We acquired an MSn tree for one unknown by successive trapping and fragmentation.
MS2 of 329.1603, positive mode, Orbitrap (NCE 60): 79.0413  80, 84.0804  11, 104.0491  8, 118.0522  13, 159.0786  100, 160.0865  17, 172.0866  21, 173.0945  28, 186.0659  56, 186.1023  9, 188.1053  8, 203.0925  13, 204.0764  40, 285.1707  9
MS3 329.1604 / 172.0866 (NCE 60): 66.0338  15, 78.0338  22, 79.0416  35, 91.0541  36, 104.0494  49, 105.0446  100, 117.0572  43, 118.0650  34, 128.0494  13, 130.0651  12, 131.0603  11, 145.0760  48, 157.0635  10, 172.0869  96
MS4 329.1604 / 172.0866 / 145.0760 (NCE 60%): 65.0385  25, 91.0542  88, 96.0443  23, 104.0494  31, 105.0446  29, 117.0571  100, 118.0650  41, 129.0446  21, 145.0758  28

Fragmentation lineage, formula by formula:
C17H21N4O3+, minus C7H11NO3 gives C10H10N3+, minus CHN gives C9H9N2+
1. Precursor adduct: [M+H]+
2. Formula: C17H20N4O3
3. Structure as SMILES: Cn1nc(-c2ccncc2)cc1C(=O)N1CCCCC1CC(=O)O
